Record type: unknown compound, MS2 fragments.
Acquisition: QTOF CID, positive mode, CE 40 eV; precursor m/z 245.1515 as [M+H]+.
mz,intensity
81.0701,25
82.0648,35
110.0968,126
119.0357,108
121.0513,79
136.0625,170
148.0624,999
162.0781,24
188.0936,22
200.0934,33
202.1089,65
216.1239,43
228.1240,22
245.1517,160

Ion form [M+H]+; neutral M computed as 245.1515 - 1.0073 = 244.1442.
Searched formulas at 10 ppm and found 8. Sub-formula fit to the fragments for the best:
C14H19F3 +1.4 ppm, 1%
C9H17FN6O -2.3 ppm, 9%
C12H16N6 +2.4 ppm, 94%
C11H21ClN4 -5.1 ppm, 9%
C11H20N2O4 +7.8 ppm, 12%
Going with C12H16N6 here - most fragments fit it, +2.4 ppm off, RDBE 8.
The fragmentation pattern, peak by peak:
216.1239 C11H14N5+, loss of CH3N
202.1089 C10H12N5+, loss of C2H5N
200.0934 C10H10N5+, loss of C2H7N
148.0624 C6H6N5+, loss of C6H11N
136.0625 C5H6N5+, loss of C7H11N; protonated adenine
121.0513 C5H5N4+, loss of C7H12N2
119.0357 C5H3N4+, loss of C7H14N2
110.0968 C7H12N+, loss of C5H5N5
82.0648 C5H8N+, loss of C7H9N5
For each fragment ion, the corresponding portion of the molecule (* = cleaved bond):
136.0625 *N(*)c1ncnc2nc[nH]c12
121.0513 *c1ncnc2nc[nH]c12
119.0357 *c1ncnc2nc[nH]c12
110.0968 *CCC1(C*)CCNC1
The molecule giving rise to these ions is c1nc(N2CCC3(CCNC3)C2)c2[nH]cnc2n1 (C12H16N6).
